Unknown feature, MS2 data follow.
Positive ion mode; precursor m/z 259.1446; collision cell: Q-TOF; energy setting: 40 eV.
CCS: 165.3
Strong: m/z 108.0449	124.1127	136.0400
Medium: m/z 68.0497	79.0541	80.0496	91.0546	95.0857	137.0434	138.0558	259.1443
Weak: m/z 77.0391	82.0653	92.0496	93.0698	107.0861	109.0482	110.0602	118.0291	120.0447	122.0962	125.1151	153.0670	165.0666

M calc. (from [M+H]+): 259.1446 - 1.0073 = 258.1373 Da
Of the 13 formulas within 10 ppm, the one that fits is C15H18N2O2 (+1.9 ppm, RDBE 8).
Fragments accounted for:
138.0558 C7H8NO2+, loss of C8H11N
136.0400 C7H6NO2+, loss of C8H13N
124.1127 C8H14N+, loss of C7H5NO2
108.0449 C6H6NO+, loss of C9H13NO
95.0857 C7H11+, loss of C8H8N2O2
80.0496 C5H6N+, loss of C10H13NO2
79.0541 C6H7+, loss of C9H12N2O2
Cleavage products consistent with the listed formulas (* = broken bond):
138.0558 *C(=O)c1c[nH]c(=O)cc1C
136.0400 *C(=O)c1c[nH]c(=O)cc1C
124.1127 *N1CC2CC=CCC2C1
108.0449 *c1c[nH]c(=O)cc1C
Solution: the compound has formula C15H18N2O2 and SMILES C12CC=CCC1CN(C(=O)c1c[nH]c(=O)cc1C)C2.
